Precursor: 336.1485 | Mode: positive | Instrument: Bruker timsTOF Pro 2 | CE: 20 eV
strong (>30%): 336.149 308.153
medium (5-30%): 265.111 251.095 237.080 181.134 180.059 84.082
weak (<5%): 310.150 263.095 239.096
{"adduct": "[M+H]+", "candidate_formulas": "C17H22ClN3O2 (+3.5 ppm), C16H22N3O3P (+4.0 ppm), C20H18FN3O (-6.5 ppm), C14H26ClN3O2S (-6.6 ppm); 46 CHNOPSFCl formulas within 10 ppm", "formula": "C17H22ClN3O2", "diagnostic_ions": "84.082 = tetrahydropyridinium (piperidine type)", "smiles": "CN1CCCN(C2CCCN(c3ccccc3Cl)C2=O)CC1=O", "name": "4-[1-(2-chlorophenyl)-2-oxopiperidin-3-yl]-1-methyl-1,4-diazepan-2-one"}
